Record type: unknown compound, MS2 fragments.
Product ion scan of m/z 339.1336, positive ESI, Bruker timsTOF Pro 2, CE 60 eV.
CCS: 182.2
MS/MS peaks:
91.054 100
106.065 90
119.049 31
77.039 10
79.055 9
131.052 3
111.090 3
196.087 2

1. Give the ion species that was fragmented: [M+H]+
2. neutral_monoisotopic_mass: 338.1267
3. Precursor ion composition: C19H19N2O4+
4. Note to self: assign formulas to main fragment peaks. 119.049 C8H7O+; 106.065 C7H8N+; 91.054 C7H7+
5. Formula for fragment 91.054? C7H7+
6. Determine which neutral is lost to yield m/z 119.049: C11H12N2O3
7. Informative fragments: 91.054 = benzyl/tropylium; 77.039 = phenyl
8. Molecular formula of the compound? C19H18N2O4
9. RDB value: 12
10. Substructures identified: amide, carbamate, benzene ring
11. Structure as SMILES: O=C(Nc1ccc(CN2CCOC2=O)cc1)C1Cc2ccccc2O1
12. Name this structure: N-{4-[(2-oxo-1,3-oxazolidin-3-yl)methyl]phenyl}-2,3-dihydro-1-benzofuran-2-carboxamide
